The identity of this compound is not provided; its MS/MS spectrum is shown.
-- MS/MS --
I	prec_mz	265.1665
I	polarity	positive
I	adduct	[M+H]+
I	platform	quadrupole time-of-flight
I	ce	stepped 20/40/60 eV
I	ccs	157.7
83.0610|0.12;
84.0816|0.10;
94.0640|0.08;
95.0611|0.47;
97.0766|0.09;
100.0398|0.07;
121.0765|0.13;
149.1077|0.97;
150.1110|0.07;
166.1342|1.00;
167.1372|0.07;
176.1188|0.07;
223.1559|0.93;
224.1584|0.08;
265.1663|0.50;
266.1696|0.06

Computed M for [M+H]+: 265.1665 - 1.0073 = 264.1592
7 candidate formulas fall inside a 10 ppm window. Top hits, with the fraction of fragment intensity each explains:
C10H21FN4O3 -2.1 ppm, 32%
C13H20N4O2 +2.3 ppm, 93%
C13H28OS2 +4.0 ppm, 22%
C8H21ClN8 +5.5 ppm, 29%
C12H24O6 +7.3 ppm, 22%
Best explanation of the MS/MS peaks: C13H20N4O2 (+2.3 ppm, RDBE 6).
Fragment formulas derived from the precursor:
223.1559 C11H19N4O+, loss of ketene (C2H2O)
166.1342 C9H16N3+, loss of C4H5NO2
149.1077 C9H13N2+, loss of C4H8N2O2
121.0765 C7H9N2+, loss of C6H12N2O2
97.0766 C5H9N2+, loss of C8H12N2O2
95.0611 C5H7N2+, loss of C8H14N2O2
94.0640 C6H8N+, loss of C7H13N3O2
84.0816 C5H10N+, loss of C8H11N3O2; tetrahydropyridinium (piperidine type)
83.0610 C4H7N2+, loss of C9H14N2O2
Note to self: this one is CC(=O)NCC(=O)N1CCCCC1c1ccnn1C, C13H20N4O2.
